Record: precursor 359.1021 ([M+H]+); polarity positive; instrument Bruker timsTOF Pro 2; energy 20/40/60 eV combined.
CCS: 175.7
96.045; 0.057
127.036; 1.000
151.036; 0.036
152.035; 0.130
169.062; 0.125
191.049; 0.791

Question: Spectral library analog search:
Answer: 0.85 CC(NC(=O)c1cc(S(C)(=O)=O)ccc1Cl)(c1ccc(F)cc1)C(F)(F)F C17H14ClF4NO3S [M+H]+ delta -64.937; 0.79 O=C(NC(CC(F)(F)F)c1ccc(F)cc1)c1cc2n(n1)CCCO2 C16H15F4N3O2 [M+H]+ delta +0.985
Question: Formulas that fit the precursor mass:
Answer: C9H20ClF4N4O2P (-0.1 ppm), C16H14F4N2O3 (+2.1 ppm), C14H14ClF3N6 (+7.7 ppm); 121 CHNOPSFCl formulas within 10 ppm
Question: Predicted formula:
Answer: C16H14F4N2O3
Question: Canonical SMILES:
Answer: O=C(NC(CC(F)(F)F)c1ccc(F)cc1)c1noc2c1COCC2
